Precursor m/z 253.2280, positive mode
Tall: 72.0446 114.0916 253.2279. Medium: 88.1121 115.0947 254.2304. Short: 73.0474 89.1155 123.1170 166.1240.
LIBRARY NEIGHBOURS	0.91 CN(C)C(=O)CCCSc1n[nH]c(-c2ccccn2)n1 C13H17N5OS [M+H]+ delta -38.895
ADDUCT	[M+H-H2O]+
NEUTRAL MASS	270.2307
CANDIDATE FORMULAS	C15H30N2O2 (+2.1 ppm)
FORMULA	C15H30N2O2
FRAGMENTS	114.0916 C6H12NO+; 88.1121 C5H14N+; 72.0446 C3H6NO+
GROUPS	alcohol; urea
SMILES	CCN(C(=O)NCCCC1CCCCC1O)C(C)C
NAME	3-ethyl-1-[3-(2-hydroxycyclohexyl)propyl]-3-(propan-2-yl)urea
INSTRUMENT	Bruker timsTOF Pro 2
COLLISION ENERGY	20 eV
CCS	161.4
